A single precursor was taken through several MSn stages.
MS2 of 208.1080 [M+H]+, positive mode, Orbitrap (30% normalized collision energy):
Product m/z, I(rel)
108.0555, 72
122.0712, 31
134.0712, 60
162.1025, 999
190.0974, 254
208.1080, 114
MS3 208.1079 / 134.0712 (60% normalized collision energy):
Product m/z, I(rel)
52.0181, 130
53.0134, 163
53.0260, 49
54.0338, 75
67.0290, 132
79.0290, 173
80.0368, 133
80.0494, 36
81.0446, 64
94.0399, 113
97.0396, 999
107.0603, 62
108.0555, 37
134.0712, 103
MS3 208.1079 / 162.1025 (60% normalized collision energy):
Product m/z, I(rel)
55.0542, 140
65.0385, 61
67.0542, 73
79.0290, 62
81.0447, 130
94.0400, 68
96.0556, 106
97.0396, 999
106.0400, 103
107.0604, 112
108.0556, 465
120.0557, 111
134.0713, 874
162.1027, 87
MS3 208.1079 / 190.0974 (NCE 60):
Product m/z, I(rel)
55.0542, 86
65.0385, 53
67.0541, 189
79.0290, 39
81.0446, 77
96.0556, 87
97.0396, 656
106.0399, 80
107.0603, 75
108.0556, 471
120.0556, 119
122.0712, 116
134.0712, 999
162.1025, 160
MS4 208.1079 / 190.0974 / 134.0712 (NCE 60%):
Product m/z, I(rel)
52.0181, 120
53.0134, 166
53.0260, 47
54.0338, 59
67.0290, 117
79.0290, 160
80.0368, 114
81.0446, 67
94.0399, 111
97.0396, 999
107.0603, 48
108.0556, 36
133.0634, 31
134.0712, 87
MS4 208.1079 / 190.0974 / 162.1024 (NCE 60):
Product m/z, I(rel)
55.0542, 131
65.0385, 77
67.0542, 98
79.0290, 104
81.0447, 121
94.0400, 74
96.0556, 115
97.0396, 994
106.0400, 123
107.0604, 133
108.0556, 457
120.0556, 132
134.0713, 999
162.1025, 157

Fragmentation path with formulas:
C10H14N3O2+, minus C3H6O2 gives C7H8N3+
C10H14N3O2+, minus CH2O2 gives C9H12N3+
C10H14N3O2+, minus H2O gives C10H12N3O+, minus C3H4O gives C7H8N3+
C10H14N3O2+, minus H2O gives C10H12N3O+, minus CO gives C9H12N3+
{"formula": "C10H13N3O2", "name": "1-(pyrimidin-2-yl)piperidine-3-carboxylic acid", "smiles": "O=C(O)C1CCCN(c2ncccn2)C1"}
